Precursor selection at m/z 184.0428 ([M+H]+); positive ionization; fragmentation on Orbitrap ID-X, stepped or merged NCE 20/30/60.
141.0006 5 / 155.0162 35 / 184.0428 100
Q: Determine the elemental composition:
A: C8H9NO2S
Q: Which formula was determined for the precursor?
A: C8H10NO2S+
Q: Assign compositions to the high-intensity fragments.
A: 155.0162 C7H7O2S+, 141.0006 C6H5O2S+
Q: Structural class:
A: Organoheterocyclic compounds > Thienopyridines
Q: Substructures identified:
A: carboxylic acid, secondary amine, thiophene
Q: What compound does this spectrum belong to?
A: 4,5,6,7-tetrahydrothieno[3,2-c]pyridine-2-carboxylic acid
Q: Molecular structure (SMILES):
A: O=C(O)c1cc2c(s1)CCNC2
